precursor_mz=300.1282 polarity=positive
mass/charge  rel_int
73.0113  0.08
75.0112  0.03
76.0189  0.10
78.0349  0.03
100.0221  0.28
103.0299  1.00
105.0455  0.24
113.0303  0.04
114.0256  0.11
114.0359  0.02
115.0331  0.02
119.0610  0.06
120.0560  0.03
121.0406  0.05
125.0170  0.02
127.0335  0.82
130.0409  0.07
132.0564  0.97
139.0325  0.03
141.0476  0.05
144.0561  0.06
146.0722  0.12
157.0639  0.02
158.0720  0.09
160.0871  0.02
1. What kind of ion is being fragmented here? [M+H]+
2. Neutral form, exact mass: 299.1205
3. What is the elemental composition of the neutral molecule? C15H17N5S
4. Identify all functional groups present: nitrile; pyridine; thiazole
5. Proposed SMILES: Cc1csc(N2CCCN(c3ccc(C#N)cn3)CC2)n1
6. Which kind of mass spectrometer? Bruker timsTOF Pro 2
7. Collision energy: 60 eV
8. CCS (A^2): 165.0
